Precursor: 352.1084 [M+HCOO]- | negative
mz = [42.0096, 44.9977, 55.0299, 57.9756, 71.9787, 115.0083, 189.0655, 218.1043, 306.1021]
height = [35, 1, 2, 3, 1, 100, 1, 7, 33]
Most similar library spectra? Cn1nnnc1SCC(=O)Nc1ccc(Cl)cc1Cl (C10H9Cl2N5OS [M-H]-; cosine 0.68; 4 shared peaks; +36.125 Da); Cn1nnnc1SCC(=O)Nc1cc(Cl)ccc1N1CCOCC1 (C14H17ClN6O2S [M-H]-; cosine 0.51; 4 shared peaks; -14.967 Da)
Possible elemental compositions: C13H17N5O2S (-0.3 ppm), C11H11F2N9 (-1.1 ppm), C9H20ClF2N3O4 (-2.7 ppm), C12H21NO6S (+4.0 ppm), C8H12F3N9O (-4.9 ppm); 21 CHNOPSFCl formulas within 5 ppm
Composition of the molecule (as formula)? C13H17N5O2S
Product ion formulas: 306.1021 C13H16N5O2S-; 115.0083 C2H3N4S-
What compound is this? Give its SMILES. S(c1nnnn1C)C(C)C(=O)Nc1ccc(OCC)cc1
Instrument: Orbitrap ID-X, MSn scans merged into one pseudo-MS2
Energy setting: NCE 15/20/40/60 merged
